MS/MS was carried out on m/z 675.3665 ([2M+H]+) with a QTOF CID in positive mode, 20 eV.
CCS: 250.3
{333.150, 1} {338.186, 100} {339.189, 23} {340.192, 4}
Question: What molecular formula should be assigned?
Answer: C20H23N3O2
Question: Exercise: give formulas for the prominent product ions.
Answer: 338.186 C20H24N3O2+
